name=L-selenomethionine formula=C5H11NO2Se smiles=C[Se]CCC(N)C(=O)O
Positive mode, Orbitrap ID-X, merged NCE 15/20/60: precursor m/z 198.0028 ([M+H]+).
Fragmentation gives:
#m/z,intensity,ion
53.038,0.02,
56.049,0.61,C3H6N+
74.023,0.04,C2H4NO2+
74.060,0.04,C3H8NO+
82.939,0.16,H3Se+
92.924,0.04,CHSe+
93.931,0.02,CH2Se+
94.939,0.06,CH3Se+
102.055,0.18,C4H8NO2+
106.939,0.04,C2H3Se+
108.955,0.48,C2H5Se+
134.971,0.11,C4H7Se+
151.997,0.47,C4H10NSe+
180.976,1.00,C5H9O2Se+
198.003,0.18,C5H12NO2Se+
